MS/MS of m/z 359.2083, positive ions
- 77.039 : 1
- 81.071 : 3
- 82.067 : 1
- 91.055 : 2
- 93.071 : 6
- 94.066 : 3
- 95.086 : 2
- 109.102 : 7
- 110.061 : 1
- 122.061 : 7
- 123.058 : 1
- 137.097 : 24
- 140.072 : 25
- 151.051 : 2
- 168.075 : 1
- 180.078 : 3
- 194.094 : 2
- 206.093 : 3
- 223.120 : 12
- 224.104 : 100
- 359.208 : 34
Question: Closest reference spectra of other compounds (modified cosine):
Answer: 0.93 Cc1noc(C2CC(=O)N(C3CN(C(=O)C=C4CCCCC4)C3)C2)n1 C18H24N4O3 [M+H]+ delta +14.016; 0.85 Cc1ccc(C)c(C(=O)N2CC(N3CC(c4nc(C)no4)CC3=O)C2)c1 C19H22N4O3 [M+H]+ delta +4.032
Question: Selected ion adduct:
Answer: [M+H]+
Question: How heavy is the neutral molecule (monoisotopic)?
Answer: 358.2005
Question: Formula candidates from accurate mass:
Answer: C13H32Cl2N6O (-1.2 ppm), C19H26N4O3 (+1.5 ppm), C17H25F3N4O (+8.3 ppm); 45 CHNOPSFCl formulas within 10 ppm
Question: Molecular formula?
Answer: C19H26N4O3
Question: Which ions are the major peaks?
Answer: 223.120 C10H15N4O2+, 137.097 C9H13O+, 109.102 C8H13+
Question: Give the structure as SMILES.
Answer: Cc1noc(C2CC(=O)N(C3CN(C(=O)C=C4CCC(C)CC4)C3)C2)n1
Question: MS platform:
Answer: Bruker timsTOF Pro 2
Question: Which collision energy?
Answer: 20/40/60 eV combined
Question: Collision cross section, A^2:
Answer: 194.2
